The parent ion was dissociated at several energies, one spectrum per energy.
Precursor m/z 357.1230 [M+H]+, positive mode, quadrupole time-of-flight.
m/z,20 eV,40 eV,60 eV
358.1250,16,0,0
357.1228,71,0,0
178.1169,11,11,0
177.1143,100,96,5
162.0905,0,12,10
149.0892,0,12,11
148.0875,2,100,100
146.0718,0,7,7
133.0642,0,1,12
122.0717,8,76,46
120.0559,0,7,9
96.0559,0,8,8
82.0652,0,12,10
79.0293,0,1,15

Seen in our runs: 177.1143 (C9H13N4+) tops the low-energy scan, 148.0875 (C8H10N3+) tops the high-energy scan.
1. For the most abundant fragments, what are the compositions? 177.1143 C9H13N4+, 148.0875 C8H10N3+, 122.0717 C6H8N3+, 82.0652 C5H8N+, 79.0293 C4H3N2+
2. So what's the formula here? C17H17ClN6O
3. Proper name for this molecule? 7-chloro-2-{[4-(pyrimidin-2-yl)piperazin-1-yl]methyl}-3,4-dihydroquinazolin-4-one
4. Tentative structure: O=c1[nH]c(CN2CCN(c3ncccn3)CC2)nc2cc(Cl)ccc12
